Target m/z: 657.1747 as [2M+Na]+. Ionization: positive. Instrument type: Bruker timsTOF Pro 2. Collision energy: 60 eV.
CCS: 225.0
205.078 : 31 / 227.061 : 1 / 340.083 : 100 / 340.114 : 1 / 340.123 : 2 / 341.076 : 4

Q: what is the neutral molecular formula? C14H12FN5O3. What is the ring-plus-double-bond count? 11.
